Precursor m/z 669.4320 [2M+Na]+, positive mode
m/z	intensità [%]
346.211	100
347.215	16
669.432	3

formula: C17H29N3O3
precursor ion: C34H58N6NaO6+
fragments: 346.211 C17H29N3NaO3+
instrument: Bruker timsTOF Pro 2
collision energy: 20 eV
ccs: 257.1
